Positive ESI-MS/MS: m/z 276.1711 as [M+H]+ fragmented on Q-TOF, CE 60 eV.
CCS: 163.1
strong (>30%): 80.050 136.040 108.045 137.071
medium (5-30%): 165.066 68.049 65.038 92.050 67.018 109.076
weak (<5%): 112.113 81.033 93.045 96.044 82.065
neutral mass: 275.1634
formula: C15H21N3O2
smiles: Cc1nn(C)c(=O)c(C(=O)N2CC3CCCC3C2)c1C
